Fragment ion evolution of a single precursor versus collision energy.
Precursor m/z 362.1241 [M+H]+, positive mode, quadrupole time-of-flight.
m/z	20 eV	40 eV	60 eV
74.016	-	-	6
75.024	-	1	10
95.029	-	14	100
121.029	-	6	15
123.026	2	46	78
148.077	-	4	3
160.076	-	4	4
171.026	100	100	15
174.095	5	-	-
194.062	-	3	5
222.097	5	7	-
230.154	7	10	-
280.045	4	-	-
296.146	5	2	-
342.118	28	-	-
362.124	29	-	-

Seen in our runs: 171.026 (C8H5F2O2+) tops the low-energy scan, 95.029 (C6H4F+) tops the high-energy scan.
Propose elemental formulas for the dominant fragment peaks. 342.118 C16H21FNO4S+; 230.154 C15H20NO+; 171.026 C8H5F2O2+; 123.026 C7H7S+; 95.029 C6H4F+
Give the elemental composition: C16H21F2NO4S
Annotation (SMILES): C(=O)(c1ccccc1OC(F)F)N1CCS(=O)(=O)C(CC)(CC)C1
What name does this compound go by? 4-[2-(difluoromethoxy)benzoyl]-2,2-diethyl-1lambda6-thiomorpholine-1,1-dione
